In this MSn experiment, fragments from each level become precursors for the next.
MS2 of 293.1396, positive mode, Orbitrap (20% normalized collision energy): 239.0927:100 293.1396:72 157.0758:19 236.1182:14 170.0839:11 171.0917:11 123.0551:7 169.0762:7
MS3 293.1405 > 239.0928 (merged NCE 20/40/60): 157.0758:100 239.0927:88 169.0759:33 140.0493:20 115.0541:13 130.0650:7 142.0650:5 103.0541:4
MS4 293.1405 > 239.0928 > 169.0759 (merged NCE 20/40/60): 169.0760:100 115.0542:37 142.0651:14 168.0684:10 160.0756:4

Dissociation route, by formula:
C17H17N4O+ -(C4H6)-> C13H11N4O+ -(C2H2N2O)-> C11H9N2+
{"adduct": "[M+H-H2O]+", "formula": "C17H18N4O2", "smiles": "OC(c1ccccc1)c1cnn(Cc2nc(CC3CC3)no2)c1"}
